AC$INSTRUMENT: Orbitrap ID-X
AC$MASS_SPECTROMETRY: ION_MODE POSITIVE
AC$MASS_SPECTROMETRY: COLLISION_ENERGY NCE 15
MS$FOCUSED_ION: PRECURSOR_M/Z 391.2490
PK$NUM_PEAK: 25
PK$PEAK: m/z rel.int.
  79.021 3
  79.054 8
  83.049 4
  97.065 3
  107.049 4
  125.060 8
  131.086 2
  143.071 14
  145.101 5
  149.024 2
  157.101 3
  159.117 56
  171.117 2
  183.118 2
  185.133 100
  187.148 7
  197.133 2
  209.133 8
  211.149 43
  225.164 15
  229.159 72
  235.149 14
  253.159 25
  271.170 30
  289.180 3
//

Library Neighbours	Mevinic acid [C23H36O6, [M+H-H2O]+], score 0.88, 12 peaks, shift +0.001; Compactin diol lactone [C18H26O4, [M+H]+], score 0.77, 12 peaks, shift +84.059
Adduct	[M+H]+
Neutral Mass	390.2406
Formula	C23H34O5
Fragments	271.170 C18H23O2+, 253.159 C18H21O+, 229.159 C16H21O+, 225.164 C17H21+, 211.149 C16H19+, 185.133 C14H17+, 159.117 C12H15+, 143.071 C7H11O3+
Rdbe	7
Class	Delta valerolactones
Smiles	CCC(C)C(=O)OC1CCC=C2C=CC(C)C(CCC3CC(O)CC(=O)O3)C21
Name	Mevastatin
Reported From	Penicillium javanicum, Penicillium citrinum, Penicillium aurantiogriseum
